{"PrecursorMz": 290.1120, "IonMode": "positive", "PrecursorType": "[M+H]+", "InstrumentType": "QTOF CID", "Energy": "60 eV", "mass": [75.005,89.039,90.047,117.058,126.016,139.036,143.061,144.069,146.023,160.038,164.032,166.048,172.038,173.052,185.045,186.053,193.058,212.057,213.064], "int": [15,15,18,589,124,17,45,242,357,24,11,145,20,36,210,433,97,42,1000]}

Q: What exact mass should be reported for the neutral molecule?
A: 289.1038
Q: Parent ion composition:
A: C12H15F3N3O2+
Q: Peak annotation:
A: 213.064 C10H8F3N2+; 186.053 C9H7F3N+; 185.045 C9H6F3N+; 143.061 C9H7N2+
Q: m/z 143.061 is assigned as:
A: C9H7N2+
Q: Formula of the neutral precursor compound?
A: C12H14F3N3O2
Q: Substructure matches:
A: amide, methoxy, pyridine, pyrrolidine, trifluoromethyl
Q: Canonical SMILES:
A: COC1CC(C(N)=O)N(c2ccc(C(F)(F)F)cn2)C1
